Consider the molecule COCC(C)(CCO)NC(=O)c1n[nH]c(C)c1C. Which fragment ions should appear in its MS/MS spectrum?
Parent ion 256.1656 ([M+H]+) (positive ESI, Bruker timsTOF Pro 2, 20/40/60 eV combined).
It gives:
238.155 4 C12H20N3O2+
224.140 10 C11H18N3O2+
140.082 23 C6H10N3O+
123.056 100 C6H7N2O+
122.072 4 C6H8N3+
99.081 5 C6H11O+
85.065 9 C5H9O+
